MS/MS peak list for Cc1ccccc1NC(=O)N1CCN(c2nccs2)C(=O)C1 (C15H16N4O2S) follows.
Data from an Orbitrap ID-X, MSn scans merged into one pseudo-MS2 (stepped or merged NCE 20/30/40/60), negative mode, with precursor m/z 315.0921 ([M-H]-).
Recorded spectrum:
x = np.array([41.9983, 65.0144, 68.0016, 99.0021, 106.0662, 116.0506, 124.0516, 132.0819, 148.0515, 159.0925, 164.0174, 182.0387, 189.0667, 189.1030, 215.0814, 315.0911])
ab = np.array([90, 19, 11, 93, 16, 20, 36, 19, 15, 33, 15, 45, 100, 32, 12, 36])
label = ["CNO-", "C3HN2-", "C2N2O-", "C3H3N2S-", "C7H8N-", "C8H6N-", "C5H6N3O-", "", "", "C10H11N2-", "", "C7H8N3OS-", "C10H9N2O2-", "C11H13N2O-", "C12H11N2O2-", "C15H15N4O2S-"]
